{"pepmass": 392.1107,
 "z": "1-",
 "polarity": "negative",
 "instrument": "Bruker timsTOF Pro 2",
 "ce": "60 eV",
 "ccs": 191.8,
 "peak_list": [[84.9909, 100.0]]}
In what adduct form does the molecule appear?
[M-H]-
neutral_monoisotopic_mass:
393.1188
Any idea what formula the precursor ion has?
C20H17F3NO4-
MS2 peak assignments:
84.9909 CF3O-
Propose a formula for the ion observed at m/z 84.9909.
CF3O-
Which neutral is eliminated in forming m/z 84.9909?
C19H17NO3
Molecular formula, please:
C20H18F3NO4
What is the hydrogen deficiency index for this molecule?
11
Functional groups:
carboxylic acid, amide, benzene ring, trifluoromethyl
Inferred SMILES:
O=C(O)C(CNC(=O)C1CC1c1ccccc1OC(F)(F)F)c1ccccc1
